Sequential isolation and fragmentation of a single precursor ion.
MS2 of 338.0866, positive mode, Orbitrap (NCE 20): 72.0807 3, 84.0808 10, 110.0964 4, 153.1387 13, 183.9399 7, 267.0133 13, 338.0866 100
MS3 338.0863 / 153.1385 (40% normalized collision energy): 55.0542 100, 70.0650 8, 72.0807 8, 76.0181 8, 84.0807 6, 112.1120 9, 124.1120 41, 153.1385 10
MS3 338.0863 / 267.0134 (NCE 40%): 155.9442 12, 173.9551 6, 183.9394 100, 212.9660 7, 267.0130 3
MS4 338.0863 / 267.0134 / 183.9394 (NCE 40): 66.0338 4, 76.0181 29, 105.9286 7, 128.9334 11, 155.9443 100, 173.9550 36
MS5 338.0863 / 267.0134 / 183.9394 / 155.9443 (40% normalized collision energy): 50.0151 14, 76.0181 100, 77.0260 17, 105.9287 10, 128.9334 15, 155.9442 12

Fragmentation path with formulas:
C15H21BrN3O+, minus C6H4BrNO gives C9H17N2+
C15H21BrN3O+, minus C4H9N gives C11H12BrN2O+, minus C5H9N gives C6H3BrNO+, minus CO gives C5H3BrN+
1. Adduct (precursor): [M+H]+
2. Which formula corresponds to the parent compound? C15H20BrN3O
3. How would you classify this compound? Pyridines and derivatives / Pyridinecarboxylic acids and derivatives
4. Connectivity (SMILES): O=C(c1cncc(Br)c1)N1CCC(N2CCCC2)CC1
